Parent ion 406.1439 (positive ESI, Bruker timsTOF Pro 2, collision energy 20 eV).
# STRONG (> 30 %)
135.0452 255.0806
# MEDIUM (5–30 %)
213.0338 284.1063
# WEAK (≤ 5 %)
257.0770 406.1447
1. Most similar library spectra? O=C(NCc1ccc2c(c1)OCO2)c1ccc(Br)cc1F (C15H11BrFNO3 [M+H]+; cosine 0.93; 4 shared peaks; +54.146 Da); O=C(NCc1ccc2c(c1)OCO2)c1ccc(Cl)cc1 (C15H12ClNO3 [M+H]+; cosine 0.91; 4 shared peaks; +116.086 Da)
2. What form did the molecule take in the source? [M+H]+
3. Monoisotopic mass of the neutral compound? 405.1358
4. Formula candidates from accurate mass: C18H29FNO2PS2 (+1.2 ppm), C11H25ClFN7O4S (+1.2 ppm), C19H23N3O5S (+1.9 ppm); 143 CHNOPSFCl formulas within 10 ppm
5. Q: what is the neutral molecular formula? C19H23N3O5S
6. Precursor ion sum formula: C19H24N3O5S+
7. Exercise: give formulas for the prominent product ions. 284.1063 C12H18N3O3S+; 135.0452 C8H7O2+
8. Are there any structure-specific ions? 135.0452 = methylenedioxybenzyl or methoxybenzoyl
9. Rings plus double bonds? 10
10. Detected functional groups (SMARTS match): sulfonamide; urea; benzene ring
11. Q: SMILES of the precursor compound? CC(C)NS(=O)(=O)c1cccc(CNC(=O)NCc2ccc3c(c2)OCO3)c1
